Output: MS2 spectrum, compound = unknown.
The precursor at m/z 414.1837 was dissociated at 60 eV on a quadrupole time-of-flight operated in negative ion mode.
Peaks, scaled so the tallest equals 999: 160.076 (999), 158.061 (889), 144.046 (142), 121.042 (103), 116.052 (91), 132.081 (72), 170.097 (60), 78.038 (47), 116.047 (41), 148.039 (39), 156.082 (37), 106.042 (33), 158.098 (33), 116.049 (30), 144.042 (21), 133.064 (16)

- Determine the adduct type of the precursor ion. [M+HCOO]-
- What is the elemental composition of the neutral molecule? C21H24FN3O2
- Key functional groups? amide; benzene ring; pyridine; piperidine; aryl fluoride
- Can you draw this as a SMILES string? CC(Cc1ccccc1F)C(=O)NC1CCN(C(=O)c2ccncc2)CC1
- Name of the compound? 3-(2-fluorophenyl)-2-methyl-N-[1-(pyridine-4-carbonyl)piperidin-4-yl]propanamide
